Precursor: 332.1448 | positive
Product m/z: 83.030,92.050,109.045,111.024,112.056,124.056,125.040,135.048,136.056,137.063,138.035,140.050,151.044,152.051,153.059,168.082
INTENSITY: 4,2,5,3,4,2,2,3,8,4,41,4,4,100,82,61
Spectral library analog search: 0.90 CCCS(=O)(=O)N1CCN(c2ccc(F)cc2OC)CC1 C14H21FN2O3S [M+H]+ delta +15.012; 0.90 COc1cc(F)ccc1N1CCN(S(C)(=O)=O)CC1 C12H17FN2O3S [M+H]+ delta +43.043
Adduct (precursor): [M+H]+
Write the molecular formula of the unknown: C14H22FN3O3S
Which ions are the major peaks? 168.082 C9H11FNO+, 152.051 C8H7FNO+, 140.050 C7H7FNO+, 138.035 C7H5FNO+, 136.056 C8H7FN+, 112.056 C6H7FN+, 109.045 C7H6F+, 83.030 C5H4F+
Present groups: methoxy, aniline nitrogen, sulfonamide, benzene ring, piperazine, aryl fluoride
Structure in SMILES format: CCCNS(=O)(=O)N1CCN(c2ccc(F)cc2OC)CC1
Instrument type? Bruker timsTOF Pro 2
Energy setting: 60 eV
